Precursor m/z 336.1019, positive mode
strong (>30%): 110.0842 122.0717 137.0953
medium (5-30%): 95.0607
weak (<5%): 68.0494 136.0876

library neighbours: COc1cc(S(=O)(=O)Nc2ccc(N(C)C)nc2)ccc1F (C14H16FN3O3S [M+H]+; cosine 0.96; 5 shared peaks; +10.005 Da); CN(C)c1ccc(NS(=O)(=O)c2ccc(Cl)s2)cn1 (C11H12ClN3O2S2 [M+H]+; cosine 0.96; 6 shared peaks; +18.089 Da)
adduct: [M+H]+
neutral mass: 335.0940
candidate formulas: C12H18FN3O5S (-1.5 ppm), C15H17N3O4S (+1.9 ppm), C12H16ClF2N5O2 (-4.3 ppm); 76 CHNOPSFCl formulas within 10 ppm
formula: C15H17N3O4S
fragments: 136.0876 C7H10N3+; 122.0717 C6H8N3+; 95.0607 C5H7N2+
smiles: COC(=O)c1ccc(S(=O)(=O)Nc2ccc(N(C)C)nc2)cc1
instrument: Bruker timsTOF Pro 2
collision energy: 40 eV
ccs: 183.4
